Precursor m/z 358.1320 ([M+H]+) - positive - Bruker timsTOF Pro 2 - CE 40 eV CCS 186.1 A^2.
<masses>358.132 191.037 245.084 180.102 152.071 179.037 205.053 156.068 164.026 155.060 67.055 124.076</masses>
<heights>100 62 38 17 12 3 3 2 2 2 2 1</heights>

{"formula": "C19H20ClN3O2", "fragments": "245.084 C14H14ClN2+; 191.037 C10H8ClN2+; 180.102 C10H14NO2+; 179.037 C9H8ClN2+; 152.071 C8H10NO2+", "smiles": "O=C1CCCC(=O)N1C1CCN(c2ccnc3c(Cl)cccc23)CC1"}
